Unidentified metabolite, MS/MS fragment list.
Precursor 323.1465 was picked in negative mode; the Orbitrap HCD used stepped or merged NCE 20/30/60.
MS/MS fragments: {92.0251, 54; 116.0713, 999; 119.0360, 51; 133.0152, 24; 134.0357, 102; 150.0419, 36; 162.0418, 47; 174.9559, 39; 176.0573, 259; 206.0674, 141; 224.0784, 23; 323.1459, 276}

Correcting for [M-H]-, the parent compound comes out at 323.1465 + 1.0073 = 324.1538 Da.
Exam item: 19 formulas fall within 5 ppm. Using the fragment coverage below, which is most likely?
C13H28N2O3S2 -1.1 ppm, 86%
C12H24N2O8 +1.6 ppm, 64%
C13H20N6O4 -2.6 ppm, 98%
C12H23F2N4O2P +3.4 ppm, 86%
m/z 134.0357 cannot arise from C13H28N2O3S2, but from C13H20N6O4 it is readily C6H4N3O-.
Most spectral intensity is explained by C13H20N6O4; it sits at -2.6 ppm with RDBE 7.
Fragment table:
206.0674 C8H8N5O2-, loss of C5H11NO2
176.0573 C7H6N5O-, loss of C6H13NO3
162.0418 C6H4N5O-, loss of C7H15NO3
150.0419 C5H4N5O-, loss of C8H15NO3
134.0357 C6H4N3O-, loss of C7H15N3O3
119.0360 C5H3N4-, loss of C8H16N2O4
116.0713 C5H10NO2-, loss of C8H9N5O2
Interpreted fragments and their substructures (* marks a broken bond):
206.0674 *CCOCn1cnc2c(=O)nc(N)[nH]c21
162.0418 *Cn1cnc2c(=O)nc(N)[nH]c21
150.0419 *n1cnc2c(=O)nc(N)[nH]c21
116.0713 *OC(=O)C(N)C(C)C
Best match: Valacyclovir (C13H20N6O4), SMILES CC(C)C(N)C(=O)OCCOCn1cnc2c(=O)nc(N)[nH]c21
